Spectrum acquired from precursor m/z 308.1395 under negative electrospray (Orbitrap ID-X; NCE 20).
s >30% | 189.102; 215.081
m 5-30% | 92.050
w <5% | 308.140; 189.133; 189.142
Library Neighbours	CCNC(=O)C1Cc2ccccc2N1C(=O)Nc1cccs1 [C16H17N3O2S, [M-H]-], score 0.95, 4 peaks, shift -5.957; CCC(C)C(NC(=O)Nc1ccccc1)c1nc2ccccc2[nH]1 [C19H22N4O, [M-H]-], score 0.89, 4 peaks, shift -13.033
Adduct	[M-H]-
Formula	C18H19N3O2
Rdbe	11
Smiles	Cc1c(NC(=O)Nc2ccccc2)cccc1NC(=O)C1CC1
